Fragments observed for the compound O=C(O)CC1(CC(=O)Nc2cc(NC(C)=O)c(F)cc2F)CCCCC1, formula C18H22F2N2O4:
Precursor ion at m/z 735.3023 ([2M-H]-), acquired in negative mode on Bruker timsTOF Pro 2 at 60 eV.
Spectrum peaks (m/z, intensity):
masses = [137.0972, 181.0870, 185.0531, 267.1134, 303.1513];
heights = [20, 16, 100, 8, 23];
ion = ["C9H13O-", "C10H13O3-", "C8H7F2N2O-", "C16H15N2O2-", "C17H20FN2O2-"]
Collision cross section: 255.8
